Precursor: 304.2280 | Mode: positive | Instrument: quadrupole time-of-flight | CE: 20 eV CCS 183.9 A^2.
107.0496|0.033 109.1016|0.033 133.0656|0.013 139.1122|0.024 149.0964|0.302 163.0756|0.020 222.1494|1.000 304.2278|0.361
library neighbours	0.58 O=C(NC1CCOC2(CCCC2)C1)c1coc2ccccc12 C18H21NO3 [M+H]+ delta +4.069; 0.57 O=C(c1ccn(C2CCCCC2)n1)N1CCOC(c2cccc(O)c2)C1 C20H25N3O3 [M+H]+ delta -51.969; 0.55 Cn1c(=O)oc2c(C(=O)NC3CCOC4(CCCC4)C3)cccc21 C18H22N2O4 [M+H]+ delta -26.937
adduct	[M+H]+
neutral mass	303.2198
candidate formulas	C12H29N7S (+0.7 ppm), C19H29NO2 (+2.9 ppm), C14H30ClN5 (+5.8 ppm), C12H26FN7O (+8.0 ppm), C16H33NO2S (-8.2 ppm); 7 CHNOPSFCl formulas within 10 ppm
formula	C19H29NO2
fragments	222.1494 C13H20NO2+; 149.0964 C10H13O+; 109.1016 C8H13+
smiles	CC(C)Oc1cccc(CNC2CCOC3(CCCC3)C2)c1
